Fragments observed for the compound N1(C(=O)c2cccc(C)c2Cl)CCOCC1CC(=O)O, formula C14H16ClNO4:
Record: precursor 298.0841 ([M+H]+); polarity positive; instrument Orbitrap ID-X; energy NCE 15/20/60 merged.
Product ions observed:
#,m/z,Int. [%]
1,153.0102,100
2,125.0152,63
3,238.0630,21
4,280.0738,21
5,298.0844,13
6,89.0384,6
7,86.0600,3
